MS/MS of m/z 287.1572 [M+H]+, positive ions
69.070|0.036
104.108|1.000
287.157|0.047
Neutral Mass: 286.1493
Formula: C14H20F2N2O2
Fragments: 104.108 C5H14NO+; 69.070 C5H9+
Smiles: CC(C)C(CO)NC(=O)NCCc1cccc(F)c1F
Name: 1-[2-(2,3-difluorophenyl)ethyl]-3-[(2S)-1-hydroxy-3-methylbutan-2-yl]urea
Instrument: Bruker timsTOF Pro 2
Collision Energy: 20 eV
Ccs: 160.5
